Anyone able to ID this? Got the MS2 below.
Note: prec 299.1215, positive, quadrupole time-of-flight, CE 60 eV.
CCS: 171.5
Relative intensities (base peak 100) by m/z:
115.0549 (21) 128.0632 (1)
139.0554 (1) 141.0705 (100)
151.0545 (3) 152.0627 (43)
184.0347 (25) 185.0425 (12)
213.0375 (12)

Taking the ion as [M+H]+, the neutral mass is 299.1215 - 1.0073 = 298.1142 Da.
There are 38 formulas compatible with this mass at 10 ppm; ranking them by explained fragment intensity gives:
C17H18N2OS +0.8 ppm, 100%
C10H15FN8S +6.0 ppm, 100%
C8H17F2N6O2P +7.9 ppm, 100%
C9H22N4O3S2 +3.0 ppm, 90%
C12H13F3N6 -3.9 ppm, 83%
Coverage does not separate C17H18N2OS from C10H15FN8S; the formula is C17H18N2OS (+0.8 ppm, RDBE 10).
Given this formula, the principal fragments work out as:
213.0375 C13H9OS+, loss of C4H10N2
185.0425 C12H9S+, loss of C5H10N2O
184.0347 C12H8S+, loss of C5H11N2O
Parts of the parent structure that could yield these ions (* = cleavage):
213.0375 *C(=O)c1cc2c(s1)-c1ccccc1CC2
185.0425 *c1cc2c(s1)-c1ccccc1CC2
184.0347 *c1cc2c(s1)-c1ccccc1CC2
Solution: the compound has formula C17H18N2OS and SMILES NC1CCN(C(=O)c2cc3c(s2)-c2ccccc2CC3)C1.
